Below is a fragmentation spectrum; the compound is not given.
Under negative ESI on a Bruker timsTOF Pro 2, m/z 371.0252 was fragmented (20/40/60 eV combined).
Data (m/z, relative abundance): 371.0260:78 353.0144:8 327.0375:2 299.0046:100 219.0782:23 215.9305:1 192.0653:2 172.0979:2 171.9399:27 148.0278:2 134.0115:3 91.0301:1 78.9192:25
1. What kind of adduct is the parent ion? [M-H]-
2. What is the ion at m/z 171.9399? C5H3BrNO-
3. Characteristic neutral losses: H2O (water) to 353.0144
4. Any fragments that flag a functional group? 78.9192 = bromide
5. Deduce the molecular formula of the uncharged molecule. C14H17BrN2O5
6. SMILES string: O=C(O)CCN(CC1CCCO1)C(=O)c1c[nH]c(=O)c(Br)c1
7. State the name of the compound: 3-[1-(5-bromo-6-oxo-1,6-dihydropyridin-3-yl)-N-[(oxolan-2-yl)methyl]formamido]propanoic acid
